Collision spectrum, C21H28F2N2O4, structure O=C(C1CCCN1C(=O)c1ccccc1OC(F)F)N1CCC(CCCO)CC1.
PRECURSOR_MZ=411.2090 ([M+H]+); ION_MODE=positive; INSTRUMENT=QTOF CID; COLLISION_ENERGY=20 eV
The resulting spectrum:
low abundance (0-5%): [391.203 [C21H28FN2O4+] 411.210 [C21H29F2N2O4+]]
less abundant (5-30%): [171.026 [C8H5F2O2+]]
abundant (30-100%): [240.083 [C12H12F2NO2+] 268.079 [C13H12F2NO3+]]
